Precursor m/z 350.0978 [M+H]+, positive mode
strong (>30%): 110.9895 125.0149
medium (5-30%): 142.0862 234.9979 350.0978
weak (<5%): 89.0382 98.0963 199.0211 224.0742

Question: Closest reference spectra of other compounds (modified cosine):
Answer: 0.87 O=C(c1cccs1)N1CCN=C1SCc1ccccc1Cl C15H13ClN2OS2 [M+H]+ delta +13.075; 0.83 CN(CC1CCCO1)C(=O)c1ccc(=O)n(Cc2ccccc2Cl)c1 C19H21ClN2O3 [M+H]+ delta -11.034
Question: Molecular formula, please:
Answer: C18H20ClNO2S
Question: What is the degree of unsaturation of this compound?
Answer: 9
Question: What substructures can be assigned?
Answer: amide, benzene ring, piperidine, thiophene, aryl chloride
Question: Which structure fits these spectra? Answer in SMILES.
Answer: C1(COCc2ccc(Cl)cc2)CCN(C(=O)c2ccsc2)CC1
Question: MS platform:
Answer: Orbitrap ID-X
Question: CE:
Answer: merged NCE 20/30/60
